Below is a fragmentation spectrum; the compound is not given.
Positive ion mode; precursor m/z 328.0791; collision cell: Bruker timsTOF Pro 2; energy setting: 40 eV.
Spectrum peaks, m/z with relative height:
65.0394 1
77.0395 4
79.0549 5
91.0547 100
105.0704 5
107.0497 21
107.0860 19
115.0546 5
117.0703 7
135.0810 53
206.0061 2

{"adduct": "[M+H]+", "formula": "C13H17N3O3S2", "groups": "aniline nitrogen; sulfonamide; benzene ring; thiazole", "smiles": "N(Cc1ccccc1OCC)c1nc(C)c(S(N)(=O)=O)s1", "name": "2-{[(2-ethoxyphenyl)methyl]amino}-4-methyl-1,3-thiazole-5-sulfonamide"}
